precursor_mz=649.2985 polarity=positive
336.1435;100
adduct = [2M+Na]+
neutral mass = 313.1539
formula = C16H19N5O2
instrument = Bruker timsTOF Pro 2
collision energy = stepped 20/40/60 eV
ccs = 247.3
